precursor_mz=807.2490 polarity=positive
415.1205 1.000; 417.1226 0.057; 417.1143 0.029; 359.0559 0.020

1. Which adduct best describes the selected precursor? [2M+Na]+
2. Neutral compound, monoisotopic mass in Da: 392.1307
3. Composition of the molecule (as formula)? C21H20N4O2S
4. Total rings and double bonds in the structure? 14
5. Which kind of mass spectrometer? Bruker timsTOF Pro 2
6. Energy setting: 40 eV
7. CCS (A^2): 269.5
